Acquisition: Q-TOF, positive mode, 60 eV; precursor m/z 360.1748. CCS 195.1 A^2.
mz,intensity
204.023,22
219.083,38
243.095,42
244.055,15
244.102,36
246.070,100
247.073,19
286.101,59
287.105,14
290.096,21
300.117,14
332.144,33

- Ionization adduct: [M+H]+
- Formula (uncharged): C19H25N3O2S
- What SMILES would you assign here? COCCC1(C(=O)Nc2ccc3nc(N4CCCC4)sc3c2)CCC1
